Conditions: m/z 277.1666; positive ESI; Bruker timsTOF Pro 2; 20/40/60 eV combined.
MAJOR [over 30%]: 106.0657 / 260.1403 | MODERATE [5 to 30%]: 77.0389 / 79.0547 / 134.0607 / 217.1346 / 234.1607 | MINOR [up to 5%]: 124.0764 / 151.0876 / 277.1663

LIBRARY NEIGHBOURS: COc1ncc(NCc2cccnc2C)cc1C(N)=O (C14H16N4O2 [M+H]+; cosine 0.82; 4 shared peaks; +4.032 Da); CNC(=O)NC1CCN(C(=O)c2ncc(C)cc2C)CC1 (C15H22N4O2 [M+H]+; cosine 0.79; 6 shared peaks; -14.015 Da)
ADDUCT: [M+H]+
NEUTRAL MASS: 276.1586
FORMULA: C14H20N4O2
FRAGMENTS: 260.1403 C14H18N3O2+, 234.1607 C13H20N3O+, 217.1346 C13H17N2O+, 134.0607 C8H8NO+, 106.0657 C7H8N+, 77.0389 C6H5+
NEUTRAL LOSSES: H3N (ammonia) to 260.1403; CHNO (isocyanic acid) to 234.1607
GROUPS: amide, urea, pyridine, piperidine
SMILES: CCc1ccnc(C(=O)N2CCC(NC(N)=O)CC2)c1
NAME: [1-(4-ethylpyridine-2-carbonyl)piperidin-4-yl]urea
